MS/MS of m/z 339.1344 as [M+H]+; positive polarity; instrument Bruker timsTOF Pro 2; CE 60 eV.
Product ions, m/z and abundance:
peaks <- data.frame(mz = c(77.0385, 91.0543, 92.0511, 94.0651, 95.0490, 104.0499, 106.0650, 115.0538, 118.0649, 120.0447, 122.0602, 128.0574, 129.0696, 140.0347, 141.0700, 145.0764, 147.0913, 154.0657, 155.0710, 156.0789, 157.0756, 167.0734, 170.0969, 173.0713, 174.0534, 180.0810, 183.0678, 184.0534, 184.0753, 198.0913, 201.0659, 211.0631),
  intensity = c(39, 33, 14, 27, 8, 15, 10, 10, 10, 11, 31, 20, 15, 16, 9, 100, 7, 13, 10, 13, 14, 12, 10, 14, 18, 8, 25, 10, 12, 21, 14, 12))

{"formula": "C19H18N2O4", "smiles": "COCc1cc(C(=O)N(C)c2ccccc2Oc2ccccc2)no1"}
